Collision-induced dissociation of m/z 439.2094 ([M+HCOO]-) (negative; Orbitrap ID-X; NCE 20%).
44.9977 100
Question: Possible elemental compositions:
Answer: C19H36FO3PS (+1.3 ppm), C21H26N6O2 (-1.3 ppm), C12H28FN10O2P (-1.6 ppm), C18H27FN6O3 (-4.2 ppm), C19H25F3N6 (+4.9 ppm); 39 CHNOPSFCl formulas within 5 ppm
Question: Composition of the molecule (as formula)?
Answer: C21H26N6O2
Question: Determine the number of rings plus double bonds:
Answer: 12
Question: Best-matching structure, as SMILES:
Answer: O=C(CCC(=O)N1CCC(c2ccccc2)=N1)N1CCCC(Cn2ccnn2)C1
